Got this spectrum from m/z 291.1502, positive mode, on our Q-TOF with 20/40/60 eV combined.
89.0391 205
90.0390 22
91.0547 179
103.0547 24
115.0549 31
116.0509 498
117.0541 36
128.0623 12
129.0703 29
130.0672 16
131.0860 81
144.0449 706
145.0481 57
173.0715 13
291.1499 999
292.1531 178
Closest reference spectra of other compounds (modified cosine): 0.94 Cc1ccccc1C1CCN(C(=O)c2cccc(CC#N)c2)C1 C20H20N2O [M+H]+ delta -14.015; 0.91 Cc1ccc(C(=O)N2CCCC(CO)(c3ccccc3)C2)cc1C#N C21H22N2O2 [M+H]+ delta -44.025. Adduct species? [M+H]+. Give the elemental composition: C19H18N2O. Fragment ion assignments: 144.0449 C9H6NO+; 116.0509 C8H6N+; 89.0391 C7H5+. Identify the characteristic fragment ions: 91.0547 = benzyl/tropylium. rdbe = 12. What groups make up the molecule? amide, nitrile, benzene ring, pyrrolidine. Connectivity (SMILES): Cc1c(C#N)cccc1C(=O)N1CCC(c2ccccc2)C1. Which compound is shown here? 2-methyl-3-(3-phenylpyrrolidine-1-carbonyl)benzonitrile.
